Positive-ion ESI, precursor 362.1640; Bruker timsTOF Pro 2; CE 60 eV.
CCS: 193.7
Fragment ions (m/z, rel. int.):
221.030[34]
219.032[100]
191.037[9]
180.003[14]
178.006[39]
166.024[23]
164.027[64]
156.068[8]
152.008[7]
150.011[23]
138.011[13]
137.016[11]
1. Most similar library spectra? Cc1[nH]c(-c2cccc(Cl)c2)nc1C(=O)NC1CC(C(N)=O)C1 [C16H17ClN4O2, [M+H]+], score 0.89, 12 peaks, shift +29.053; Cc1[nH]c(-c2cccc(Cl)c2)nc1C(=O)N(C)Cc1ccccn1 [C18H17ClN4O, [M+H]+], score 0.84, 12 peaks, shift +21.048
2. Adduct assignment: [M+H]+
3. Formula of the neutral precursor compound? C19H24ClN3O2
4. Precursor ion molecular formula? C19H25ClN3O2+
5. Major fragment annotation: 219.032 C11H8ClN2O+, 191.037 C10H8ClN2+, 156.068 C10H8N2+
6. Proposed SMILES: C1CC(O)(CCC)CCN1C(=O)c1nc(-c2cccc(Cl)c2)[nH]c1C
7. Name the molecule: 1-[2-(3-chlorophenyl)-5-methyl-1H-imidazole-4-carbonyl]-4-propylpiperidin-4-ol
